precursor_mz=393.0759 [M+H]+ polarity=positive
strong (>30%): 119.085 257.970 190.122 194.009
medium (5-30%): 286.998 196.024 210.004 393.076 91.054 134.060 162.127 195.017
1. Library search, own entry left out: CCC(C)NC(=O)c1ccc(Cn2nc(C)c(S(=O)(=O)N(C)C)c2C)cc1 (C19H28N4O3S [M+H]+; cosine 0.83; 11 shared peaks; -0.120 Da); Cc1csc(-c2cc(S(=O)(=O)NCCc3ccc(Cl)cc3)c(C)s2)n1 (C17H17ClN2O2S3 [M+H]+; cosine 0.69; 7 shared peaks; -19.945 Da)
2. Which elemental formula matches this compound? C18H20N2O2S3
3. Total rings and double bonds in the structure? 10
4. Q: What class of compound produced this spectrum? Xylenes
5. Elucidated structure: Cc1sc(-c2csc(C)n2)cc1S(=O)(=O)NCc1cc(C)ccc1C
6. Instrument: Orbitrap ID-X
7. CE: NCE 30%
